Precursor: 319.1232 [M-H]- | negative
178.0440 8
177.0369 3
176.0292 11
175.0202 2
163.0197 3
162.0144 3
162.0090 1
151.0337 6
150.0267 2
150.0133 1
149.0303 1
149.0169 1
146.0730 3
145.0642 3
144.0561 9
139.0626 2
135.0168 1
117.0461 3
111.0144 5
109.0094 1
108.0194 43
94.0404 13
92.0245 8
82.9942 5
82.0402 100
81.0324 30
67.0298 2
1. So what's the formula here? C15H20N4O2S
2. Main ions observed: 108.0194 C4H2N3O-; 94.0404 C4H4N3-; 82.0402 C3H4N3-
3. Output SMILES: CCC(C)C(=O)NCC(=O)Nc1ccnn1Cc1ccsc1
4. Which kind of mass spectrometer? Bruker timsTOF Pro 2
5. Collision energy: 60 eV
6. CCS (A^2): 192.6
